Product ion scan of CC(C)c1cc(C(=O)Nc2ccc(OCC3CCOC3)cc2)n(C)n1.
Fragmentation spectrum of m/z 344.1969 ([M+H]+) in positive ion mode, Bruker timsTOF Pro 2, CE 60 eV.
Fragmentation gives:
High [30-100%]:
83.0603	123.0921	109.0766	151.0870	109.0401	81.0448
Mid [5-30%]:
108.0447	108.0688
